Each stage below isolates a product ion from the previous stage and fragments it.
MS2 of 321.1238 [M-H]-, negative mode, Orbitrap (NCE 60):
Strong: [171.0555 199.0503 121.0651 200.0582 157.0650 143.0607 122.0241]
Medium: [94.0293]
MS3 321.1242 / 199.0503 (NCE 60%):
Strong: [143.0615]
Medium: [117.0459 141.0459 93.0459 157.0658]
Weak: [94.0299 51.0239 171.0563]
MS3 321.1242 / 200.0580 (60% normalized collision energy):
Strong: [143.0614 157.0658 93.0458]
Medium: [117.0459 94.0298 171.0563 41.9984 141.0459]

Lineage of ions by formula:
C19H17N2O3-, minus C8H10O gives C11H7N2O2-
C19H17N2O3-, minus C8H9O gives C11H8N2O2-
Write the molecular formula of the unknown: C19H18N2O3. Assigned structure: Cc1ccc(C)c(OCc2ccc(C(=O)Nc3ccncc3)o2)c1.
